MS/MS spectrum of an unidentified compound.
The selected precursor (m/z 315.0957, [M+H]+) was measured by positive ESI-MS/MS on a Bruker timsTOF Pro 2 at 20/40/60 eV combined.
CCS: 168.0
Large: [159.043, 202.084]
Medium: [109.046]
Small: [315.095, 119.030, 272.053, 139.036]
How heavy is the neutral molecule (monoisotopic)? 314.0878. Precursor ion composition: C14H14F3N2O3+. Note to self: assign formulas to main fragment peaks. 202.084 C10H11F3N+, 159.043 C8H6F3+. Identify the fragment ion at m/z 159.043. C8H6F3+. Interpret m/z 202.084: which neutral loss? C4H3NO3. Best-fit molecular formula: C14H13F3N2O3. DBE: 8. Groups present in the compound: carboxylic acid; tertiary amine; benzene ring; trifluoromethyl. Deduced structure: CN(Cc1cccc(C(F)(F)F)c1)Cc1nc(C(=O)O)co1.
